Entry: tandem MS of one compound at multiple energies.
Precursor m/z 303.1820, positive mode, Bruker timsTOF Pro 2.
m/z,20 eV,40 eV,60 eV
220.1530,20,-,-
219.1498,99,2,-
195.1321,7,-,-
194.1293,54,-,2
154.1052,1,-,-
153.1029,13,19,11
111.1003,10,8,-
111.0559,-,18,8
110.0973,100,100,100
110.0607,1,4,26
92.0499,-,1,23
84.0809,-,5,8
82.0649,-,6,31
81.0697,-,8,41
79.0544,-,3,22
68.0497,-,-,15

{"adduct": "[M+H]+", "formula": "C16H22N4O2", "smiles": "Cc1cccc(OC2CCN(C(C)c3nnc(C)o3)CC2)n1"}
